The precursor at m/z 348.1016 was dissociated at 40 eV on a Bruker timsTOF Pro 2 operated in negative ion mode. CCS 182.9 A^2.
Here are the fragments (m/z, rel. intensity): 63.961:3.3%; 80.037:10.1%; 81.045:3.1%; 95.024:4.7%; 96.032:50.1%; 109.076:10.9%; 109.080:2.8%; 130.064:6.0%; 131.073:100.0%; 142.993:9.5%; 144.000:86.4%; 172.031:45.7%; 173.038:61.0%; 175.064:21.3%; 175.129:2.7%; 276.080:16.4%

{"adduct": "[M-H]-", "formula": "C16H19N3O4S", "smiles": "CCn1cc(S(=O)(=O)N2CCCc3c(C(=O)O)cccc32)nc1C"}
